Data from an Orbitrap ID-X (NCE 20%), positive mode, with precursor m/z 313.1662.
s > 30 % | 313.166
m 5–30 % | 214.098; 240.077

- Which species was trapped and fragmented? [M+H]+
- Formula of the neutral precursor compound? C17H20N4O2
- Propose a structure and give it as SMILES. CCC(C)NC(=O)c1cc2c(=O)n3cccc(C)c3nc2n1C
